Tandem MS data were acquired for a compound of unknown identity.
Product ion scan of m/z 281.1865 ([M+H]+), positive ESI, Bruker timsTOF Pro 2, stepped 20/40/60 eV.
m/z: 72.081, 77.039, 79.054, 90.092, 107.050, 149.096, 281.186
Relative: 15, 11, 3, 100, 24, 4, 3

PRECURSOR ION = C15H25N2O3+
FORMULA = C15H24N2O3
GROUPS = alcohol; urea; benzene ring
SMILES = CC(C)Oc1cccc(CNC(=O)N(C)C(C)CO)c1
